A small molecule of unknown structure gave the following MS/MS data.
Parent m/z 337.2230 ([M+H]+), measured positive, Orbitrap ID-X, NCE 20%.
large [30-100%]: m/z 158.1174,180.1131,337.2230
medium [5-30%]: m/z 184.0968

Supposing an [M+H]+ ion, M works out to 337.2230 - 1.0073 = 336.2157 Da.
Candidates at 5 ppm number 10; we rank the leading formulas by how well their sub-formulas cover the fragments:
C17H28N4O3 -1.2 ppm, 100%
C11H29N8O2P +1.8 ppm, 68%
C10H25FN10O2 +3.3 ppm, 68%
Given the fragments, C17H28N4O3 is the most plausible formula (-1.2 ppm; RDBE 6).
Taking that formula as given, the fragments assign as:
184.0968 C9H14NO3+, loss of C8H15N3
180.1131 C9H14N3O+, loss of C8H15NO2
158.1174 C8H16NO2+, loss of C9H13N3O
These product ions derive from CCCCn1ncc(NC(=O)N2CCOCC2C2CCCO2)c1C, molecular formula C17H28N4O3.
